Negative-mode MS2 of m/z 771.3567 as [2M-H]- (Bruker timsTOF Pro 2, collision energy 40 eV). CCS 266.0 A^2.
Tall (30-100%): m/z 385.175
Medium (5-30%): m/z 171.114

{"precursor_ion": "C38H49F6N4O6-", "formula": "C19H25F3N2O3", "rdbe": "7", "name": "2-[methyl(1-{3-[2-(trifluoromethyl)phenyl]butanoyl}piperidin-4-yl)amino]acetic acid", "smiles": "CC(CC(=O)N1CCC(N(C)CC(=O)O)CC1)c1ccccc1C(F)(F)F"}
